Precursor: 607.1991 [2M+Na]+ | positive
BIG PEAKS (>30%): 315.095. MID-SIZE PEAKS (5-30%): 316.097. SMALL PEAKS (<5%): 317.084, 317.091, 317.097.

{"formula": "C15H17FN2OS", "precursor_ion": "C30H34F2N4NaO2S2+", "instrument": "Bruker timsTOF Pro 2", "collision_energy": "40 eV", "ccs": "234.0"}
